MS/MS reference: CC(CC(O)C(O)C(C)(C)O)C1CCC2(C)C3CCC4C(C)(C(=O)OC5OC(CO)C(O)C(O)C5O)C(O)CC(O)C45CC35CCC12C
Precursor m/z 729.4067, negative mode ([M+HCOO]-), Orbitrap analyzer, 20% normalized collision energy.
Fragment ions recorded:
59.0137; 21% [C2H3O2-]
71.0137; 14% [C3H3O2-]
87.0085; 3% [C3H3O3-]
89.0243; 43% [C3H5O3-]
101.0244; 40% [C4H5O3-]
113.0245; 20% [C5H5O3-]
119.0349; 39% [C4H7O4-]
131.0350; 5% [C5H7O4-]
143.0350; 13% [C6H7O4-]
149.0456; 3% [C5H9O5-]
161.0456; 27% [C6H9O5-]
179.0560; 85% [C6H11O6-]
503.3361; 11% [C30H47O6-]
521.3470; 100% [C30H49O7-]
563.3568; 8% [C32H51O8-]
729.4045; 4%
